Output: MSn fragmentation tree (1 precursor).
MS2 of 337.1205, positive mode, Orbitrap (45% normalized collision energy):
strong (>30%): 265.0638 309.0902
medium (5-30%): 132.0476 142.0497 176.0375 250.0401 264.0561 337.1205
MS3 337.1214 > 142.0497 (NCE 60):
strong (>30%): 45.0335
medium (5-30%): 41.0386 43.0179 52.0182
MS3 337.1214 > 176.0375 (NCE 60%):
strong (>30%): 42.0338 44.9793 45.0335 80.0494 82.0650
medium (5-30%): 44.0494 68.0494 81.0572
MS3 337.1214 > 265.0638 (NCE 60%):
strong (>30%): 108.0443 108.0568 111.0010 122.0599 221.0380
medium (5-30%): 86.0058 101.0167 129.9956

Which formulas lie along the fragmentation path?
C16H21N2O4S+ -(C4H8O)-> C12H13N2O3S+
ADDUCT	[M+H]+
FORMULA	C16H20N2O4S
SMILES	CCOC(=O)c1sc(=Nc2ccc(OC)cc2)n(CCO)c1C
